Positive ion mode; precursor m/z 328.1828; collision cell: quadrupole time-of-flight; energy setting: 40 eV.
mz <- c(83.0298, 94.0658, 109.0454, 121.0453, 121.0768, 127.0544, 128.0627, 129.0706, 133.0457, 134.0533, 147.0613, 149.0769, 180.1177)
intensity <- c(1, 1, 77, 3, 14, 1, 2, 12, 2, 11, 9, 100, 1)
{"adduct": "[M+H]+", "precursor_ion": "C19H23FN3O+", "formula": "C19H22FN3O", "rdbe": "10", "smiles": "CN(C(=O)C1CCCc2[nH]ncc21)C(c1ccc(F)cc1)C1CC1"}
